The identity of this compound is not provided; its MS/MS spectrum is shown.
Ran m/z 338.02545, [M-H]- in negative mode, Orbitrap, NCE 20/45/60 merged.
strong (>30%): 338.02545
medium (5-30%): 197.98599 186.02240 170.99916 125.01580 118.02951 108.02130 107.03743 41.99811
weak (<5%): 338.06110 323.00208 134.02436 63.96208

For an [M-H]- ion, the uncharged species has mass 338.02545 + 1.0073 = 339.0327 Da.
Accurate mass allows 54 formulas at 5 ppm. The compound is C15H14ClNO4S (-1.4 ppm, 9 rings plus double bonds).
Going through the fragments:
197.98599 C7H4NO4S-, loss of C8H9Cl
186.02240 C7H8NO3S-, loss of C8H5ClO
170.99916 C6H5NO3S-, loss of C9H8ClO
125.01580 C7H6Cl-, loss of C8H7NO4S
41.99811 CNO-, loss of C14H13ClO3S; cyanate
Rough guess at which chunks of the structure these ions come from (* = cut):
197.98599 *Oc1ccc(S(=O)(=O)NC(*)=O)cc1
186.02240 *NS(=O)(=O)c1ccc(OC)cc1
170.99916 *NS(=O)(=O)c1ccc(O*)cc1
125.01580 *Cc1ccc(Cl)cc1
The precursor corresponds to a C15H14ClNO4S species with structure COc1ccc(S(=O)(=O)NC(=O)Cc2ccc(Cl)cc2)cc1.
